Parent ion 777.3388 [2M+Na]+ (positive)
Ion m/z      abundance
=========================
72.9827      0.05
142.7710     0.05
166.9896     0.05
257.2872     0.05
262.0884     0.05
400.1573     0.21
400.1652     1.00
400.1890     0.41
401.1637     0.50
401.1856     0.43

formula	C22H23N3O3
smiles	Cc1nc2ccccc2c(=O)n1-c1ccc(C(=O)N2CCCC(C)(O)C2)cc1
name	3-[4-(3-hydroxy-3-methylpiperidine-1-carbonyl)phenyl]-2-methyl-3,4-dihydroquinazolin-4-one
instrument	Bruker timsTOF Pro 2
collision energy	40 eV
ccs	279.5
